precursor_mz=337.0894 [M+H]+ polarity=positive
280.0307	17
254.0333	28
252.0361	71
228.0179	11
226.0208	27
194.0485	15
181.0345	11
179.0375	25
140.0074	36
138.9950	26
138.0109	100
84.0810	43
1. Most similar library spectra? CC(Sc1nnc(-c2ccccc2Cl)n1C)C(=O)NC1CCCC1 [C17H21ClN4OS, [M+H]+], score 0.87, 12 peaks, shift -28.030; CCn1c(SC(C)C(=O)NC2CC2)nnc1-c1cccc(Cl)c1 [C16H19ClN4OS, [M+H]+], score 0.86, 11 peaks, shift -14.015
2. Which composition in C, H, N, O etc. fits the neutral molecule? C15H17ClN4OS
3. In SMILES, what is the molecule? C1CC1NC(=O)C(C)Sc1nnc(-c2ccccc2Cl)n1C
4. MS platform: Bruker timsTOF Pro 2
5. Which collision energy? 40 eV
6. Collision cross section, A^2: 177.9
